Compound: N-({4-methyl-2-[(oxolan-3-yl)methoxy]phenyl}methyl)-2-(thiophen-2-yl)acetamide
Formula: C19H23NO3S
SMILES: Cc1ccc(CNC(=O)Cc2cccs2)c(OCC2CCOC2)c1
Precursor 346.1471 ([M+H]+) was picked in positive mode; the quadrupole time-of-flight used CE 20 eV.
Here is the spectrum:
83.050:185[C5H7O+] 126.037:23[C6H8NS+] 135.081:546[C9H11O+] 145.102:39[C11H13+] 149.096:57[C10H13O+] 159.081:146[C11H11O+] 159.118:68[C12H15+] 161.097:443[C11H13O+] 172.089:34[C12H12O+] 175.112:53[C12H15O+] 177.128:32[C12H17O+] 187.113:999[C13H15O+] 205.123:707[C13H17O2+]
Collision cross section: 180.0
